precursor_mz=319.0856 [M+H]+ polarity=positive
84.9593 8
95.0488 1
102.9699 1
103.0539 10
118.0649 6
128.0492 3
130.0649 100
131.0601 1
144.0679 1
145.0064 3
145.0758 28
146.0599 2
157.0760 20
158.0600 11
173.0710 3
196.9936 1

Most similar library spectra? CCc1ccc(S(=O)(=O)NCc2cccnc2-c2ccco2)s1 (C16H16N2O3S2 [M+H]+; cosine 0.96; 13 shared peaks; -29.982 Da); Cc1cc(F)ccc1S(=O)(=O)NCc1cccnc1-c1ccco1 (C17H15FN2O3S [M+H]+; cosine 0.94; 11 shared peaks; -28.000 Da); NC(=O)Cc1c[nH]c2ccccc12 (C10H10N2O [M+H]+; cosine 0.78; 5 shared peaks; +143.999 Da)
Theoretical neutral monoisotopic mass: 318.0787
Proposed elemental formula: C14H14N4O3S
Identify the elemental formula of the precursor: C14H15N4O3S+
Fragment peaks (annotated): 157.0760 C10H9N2+; 145.0758 C9H9N2+; 130.0649 C9H8N+
Annotation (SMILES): c1ccc(-c2ncccc2CNS(=O)(=O)c2cnn(C)c2)o1
Which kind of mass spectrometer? Orbitrap ID-X
Collision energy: 60% (normalized)
